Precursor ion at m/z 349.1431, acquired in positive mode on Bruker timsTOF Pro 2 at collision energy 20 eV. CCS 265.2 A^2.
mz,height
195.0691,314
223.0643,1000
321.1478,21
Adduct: [M+H]+
Formula: C17H21ClN4O2
Fragments: 223.0643 C11H12ClN2O+; 195.0691 C10H12ClN2+
Smiles: CCCCc1noc(CN2CCNC(=O)C2c2ccccc2Cl)n1
